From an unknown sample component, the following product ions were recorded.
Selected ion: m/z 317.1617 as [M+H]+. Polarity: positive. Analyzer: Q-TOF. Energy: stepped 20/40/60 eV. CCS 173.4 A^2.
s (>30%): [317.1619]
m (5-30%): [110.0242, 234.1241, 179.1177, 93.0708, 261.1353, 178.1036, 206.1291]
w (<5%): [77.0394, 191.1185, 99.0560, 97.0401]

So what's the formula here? C16H20N4O3. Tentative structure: CCc1nnc(C23CCCC2CN(C(=O)c2nocc2C)C3)o1.
